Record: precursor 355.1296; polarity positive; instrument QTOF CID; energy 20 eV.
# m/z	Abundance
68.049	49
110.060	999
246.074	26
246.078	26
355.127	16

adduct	[M+H]+
neutral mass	354.1214
candidate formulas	C22H17F3O (-2.3 ppm), C17H20F2N2O2S (+2.7 ppm), C12H15FN8O4 (+6.5 ppm), C15H20FN4O3P (-9.5 ppm); 90 CHNOPSFCl formulas within 10 ppm
formula	C17H20F2N2O2S
rdbe	8
smiles	Cc1noc(C)c1CSCC(=O)NCC(C)c1ccc(F)c(F)c1
